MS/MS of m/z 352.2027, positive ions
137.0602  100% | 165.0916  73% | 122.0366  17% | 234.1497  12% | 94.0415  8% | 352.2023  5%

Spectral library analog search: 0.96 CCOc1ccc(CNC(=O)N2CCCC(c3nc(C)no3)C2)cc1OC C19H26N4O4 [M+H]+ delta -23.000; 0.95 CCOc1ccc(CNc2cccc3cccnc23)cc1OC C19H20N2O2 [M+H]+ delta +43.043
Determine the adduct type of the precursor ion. [M+H]+
Candidate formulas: C14H25N9S (+0.2 ppm), C21H25N3O2 (+2.1 ppm), C16H31FNO4P (-5.8 ppm); 32 CHNOPSFCl formulas within 10 ppm
So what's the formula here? C21H25N3O2
Fragment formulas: 234.1497 C14H20NO2+, 165.0916 C10H13O2+, 137.0602 C8H9O2+
In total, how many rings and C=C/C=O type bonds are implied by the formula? 11
Tentative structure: O(C)c1cc(CN2CCCC2c2nc3ccccc3[nH]2)ccc1OCC
Putative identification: 2-{1-[(4-ethoxy-3-methoxyphenyl)methyl]pyrrolidin-2-yl}-1H-1,3-benzodiazole
Instrument: Bruker timsTOF Pro 2
CE: stepped 20/40/60 eV
Collision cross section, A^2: 181.7
